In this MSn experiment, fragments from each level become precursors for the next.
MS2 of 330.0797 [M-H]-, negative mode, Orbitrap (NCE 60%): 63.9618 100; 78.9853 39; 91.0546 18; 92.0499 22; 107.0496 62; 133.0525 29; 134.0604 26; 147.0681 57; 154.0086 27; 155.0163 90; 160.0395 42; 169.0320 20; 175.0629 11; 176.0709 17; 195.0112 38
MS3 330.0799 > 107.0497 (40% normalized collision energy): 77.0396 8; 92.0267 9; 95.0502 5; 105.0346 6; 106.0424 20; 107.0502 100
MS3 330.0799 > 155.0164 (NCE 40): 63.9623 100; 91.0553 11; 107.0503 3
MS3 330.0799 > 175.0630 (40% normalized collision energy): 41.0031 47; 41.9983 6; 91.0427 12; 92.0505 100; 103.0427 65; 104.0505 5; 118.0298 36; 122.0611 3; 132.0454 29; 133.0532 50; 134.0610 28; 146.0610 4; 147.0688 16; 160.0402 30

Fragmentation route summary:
C17H16NO4S- -(C10H9NO3S)-> C7H7O-
C17H16NO4S- -(C10H9NO2)-> C7H7O2S-
C17H16NO4S- -(C7H7O2S)-> C10H9NO2-
Give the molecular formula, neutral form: C17H17NO4S
Give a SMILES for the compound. S(=O)(=O)(CC(=O)c1ccc(NC(C)=O)cc1)c1ccc(C)cc1
Name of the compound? N-(4-{2-[(4-methylphenyl)sulfonyl]acetyl}phenyl)acetamide
